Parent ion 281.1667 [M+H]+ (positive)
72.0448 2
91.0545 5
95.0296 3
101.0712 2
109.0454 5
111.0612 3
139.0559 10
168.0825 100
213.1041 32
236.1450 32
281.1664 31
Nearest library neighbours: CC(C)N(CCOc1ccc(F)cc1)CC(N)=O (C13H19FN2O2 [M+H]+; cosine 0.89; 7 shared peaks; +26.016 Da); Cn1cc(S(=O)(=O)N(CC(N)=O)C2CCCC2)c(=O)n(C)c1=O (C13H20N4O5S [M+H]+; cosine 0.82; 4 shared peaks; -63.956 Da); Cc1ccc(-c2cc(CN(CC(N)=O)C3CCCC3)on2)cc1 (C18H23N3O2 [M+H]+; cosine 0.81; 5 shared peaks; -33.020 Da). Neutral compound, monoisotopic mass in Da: 280.1587. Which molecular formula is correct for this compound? C15H21FN2O2. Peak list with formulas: 236.1450 C14H19FNO+, 213.1041 C10H14FN2O2+, 168.0825 C9H11FNO+, 139.0559 C8H8FO+, 109.0454 C7H6F+. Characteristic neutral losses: CH3NO (formamide (or NH3 + CO)) to 236.1450. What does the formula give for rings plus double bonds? 6. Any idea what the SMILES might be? NC(=O)CN(CCOc1ccccc1F)C1CCCC1. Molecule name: 2-{cyclopentyl[2-(2-fluorophenoxy)ethyl]amino}acetamide. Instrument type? Bruker timsTOF Pro 2. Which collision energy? 20/40/60 eV combined. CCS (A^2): 163.9.
